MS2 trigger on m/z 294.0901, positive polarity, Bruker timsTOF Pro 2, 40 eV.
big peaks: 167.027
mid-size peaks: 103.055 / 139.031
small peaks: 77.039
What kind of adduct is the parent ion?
[M+H-NH3]+
Monoisotopic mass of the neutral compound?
310.1084
Which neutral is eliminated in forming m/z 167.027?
C6H9NO2
Empirical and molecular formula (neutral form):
C15H19ClN2O3
Can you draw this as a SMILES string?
c1(C)cc(Cl)c(C(=O)N2CCOC(C)C2C(N)=O)cc1C
Assigned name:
(2R,3S)-4-(2-chloro-4,5-dimethylbenzoyl)-2-methylmorpholine-3-carboxamide
